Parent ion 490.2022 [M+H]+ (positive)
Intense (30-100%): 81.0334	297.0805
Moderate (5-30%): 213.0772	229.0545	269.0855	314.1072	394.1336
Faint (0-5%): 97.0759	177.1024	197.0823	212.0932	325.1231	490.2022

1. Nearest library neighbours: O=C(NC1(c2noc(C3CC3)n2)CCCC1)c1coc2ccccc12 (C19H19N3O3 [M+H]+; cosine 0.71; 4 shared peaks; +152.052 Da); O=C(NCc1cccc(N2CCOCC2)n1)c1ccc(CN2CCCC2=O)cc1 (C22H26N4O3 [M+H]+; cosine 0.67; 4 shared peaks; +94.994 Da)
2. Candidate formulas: C25H27N7O2S (+0.5 ppm), C18H37Cl2N5O4S (+1.2 ppm), C24H29ClFN5O3 (+1.3 ppm), C22H34ClFN3O4P (-2.1 ppm), C20H33ClF4N3O2P (+2.9 ppm); 122 CHNOPSFCl formulas within 5 ppm
3. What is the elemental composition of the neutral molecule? C25H27N7O2S
4. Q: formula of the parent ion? C25H28N7O2S+
5. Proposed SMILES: CCC(Sc1nc2ccccc2c2nc(CCn3nc(C)cc3C)nn12)C(=O)NCc1ccco1
6. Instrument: Orbitrap ID-X
7. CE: NCE 30
